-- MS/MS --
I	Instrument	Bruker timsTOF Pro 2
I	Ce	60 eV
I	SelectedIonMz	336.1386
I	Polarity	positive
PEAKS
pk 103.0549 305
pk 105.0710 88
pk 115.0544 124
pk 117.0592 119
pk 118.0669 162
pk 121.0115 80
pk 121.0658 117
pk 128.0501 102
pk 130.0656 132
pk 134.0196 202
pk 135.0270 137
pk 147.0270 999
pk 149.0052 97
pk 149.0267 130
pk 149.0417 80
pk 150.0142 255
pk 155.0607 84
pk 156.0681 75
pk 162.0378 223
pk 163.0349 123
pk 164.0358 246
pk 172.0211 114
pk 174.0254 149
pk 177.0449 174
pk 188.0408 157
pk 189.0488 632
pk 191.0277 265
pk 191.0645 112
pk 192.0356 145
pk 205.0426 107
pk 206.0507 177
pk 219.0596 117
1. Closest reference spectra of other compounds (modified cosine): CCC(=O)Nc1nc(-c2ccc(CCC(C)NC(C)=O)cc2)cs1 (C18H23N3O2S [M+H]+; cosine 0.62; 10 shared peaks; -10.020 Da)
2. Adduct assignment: [M+H]+
3. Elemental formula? C16H21N3O3S
4. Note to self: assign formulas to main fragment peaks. 206.0507 C10H10N2OS+, 189.0488 C10H9N2S+, 188.0408 C10H8N2S+, 174.0254 C9H6N2S+, 162.0378 C9H8NS+, 150.0142 C6H4N3S+, 115.0544 C9H7+, 103.0549 C8H7+
5. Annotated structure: CCNC(=O)Nc1nc(-c2ccc(OC)c(COCC)c2)cs1
